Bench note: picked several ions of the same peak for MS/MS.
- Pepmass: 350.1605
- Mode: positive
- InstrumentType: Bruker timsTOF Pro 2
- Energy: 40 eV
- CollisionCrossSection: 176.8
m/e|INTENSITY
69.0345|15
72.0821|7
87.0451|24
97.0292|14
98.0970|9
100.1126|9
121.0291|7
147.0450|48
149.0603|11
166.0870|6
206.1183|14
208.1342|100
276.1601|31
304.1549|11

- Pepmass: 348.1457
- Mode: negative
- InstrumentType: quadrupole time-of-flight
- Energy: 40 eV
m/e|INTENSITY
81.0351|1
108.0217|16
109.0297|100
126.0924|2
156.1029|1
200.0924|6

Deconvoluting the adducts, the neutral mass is 349.1532 from 350.1605 as [M+H]+, 349.1530 from 348.1457 as [M-H]-.
- What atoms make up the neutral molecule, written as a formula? C18H23NO6
- Which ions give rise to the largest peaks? from the [M+H]+ precursor, 276.1601 C16H22NO3+; 208.1342 C12H18NO2+; 147.0450 C9H7O2+; 87.0451 C4H7O2+; 69.0345 C4H5O+
- Putative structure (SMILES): CCCN(CC1COc2ccccc2O1)C(=O)C1CCC(C(=O)O)O1
